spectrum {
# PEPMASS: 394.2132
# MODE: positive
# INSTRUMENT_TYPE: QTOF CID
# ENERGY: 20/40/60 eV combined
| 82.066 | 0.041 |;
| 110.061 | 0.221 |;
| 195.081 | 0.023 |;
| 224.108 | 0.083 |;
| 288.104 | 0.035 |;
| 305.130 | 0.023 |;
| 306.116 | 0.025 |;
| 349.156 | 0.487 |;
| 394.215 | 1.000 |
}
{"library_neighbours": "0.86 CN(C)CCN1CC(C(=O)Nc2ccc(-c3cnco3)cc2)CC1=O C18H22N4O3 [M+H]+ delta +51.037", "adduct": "[M+H]+", "formula": "C23H27N3O3", "groups": "amide; lactam; tertiary amine; benzene ring", "smiles": "CN(C)CCN1CC(C(=O)Nc2cccc(-c3ccc4c(c3)CCO4)c2)CC1=O"}
